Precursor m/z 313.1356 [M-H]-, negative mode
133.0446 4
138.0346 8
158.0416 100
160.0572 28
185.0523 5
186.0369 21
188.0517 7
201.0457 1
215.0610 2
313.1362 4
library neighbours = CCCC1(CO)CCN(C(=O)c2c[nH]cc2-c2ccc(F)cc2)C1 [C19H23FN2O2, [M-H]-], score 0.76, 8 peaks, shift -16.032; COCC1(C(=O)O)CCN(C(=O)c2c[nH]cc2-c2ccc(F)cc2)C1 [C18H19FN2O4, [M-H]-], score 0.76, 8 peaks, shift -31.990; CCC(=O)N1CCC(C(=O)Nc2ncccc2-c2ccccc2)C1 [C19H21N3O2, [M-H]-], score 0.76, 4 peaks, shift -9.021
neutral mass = 314.1431
candidate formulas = C18H19FN2O2 (-0.6 ppm), C15H23ClF4 (+1.4 ppm), C10H18N8O4 (-7.1 ppm); 39 CHNOPSFCl formulas within 10 ppm
formula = C18H19FN2O2
fragments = 186.0369 C11H5FNO-; 160.0572 C10H7FN-; 158.0416 C10H5FN-
smiles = O=C(c1c[nH]cc1-c1ccc(F)cc1)N1CCC2(CCOC2)C1
instrument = Bruker timsTOF Pro 2
collision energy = 60 eV
ccs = 175.0
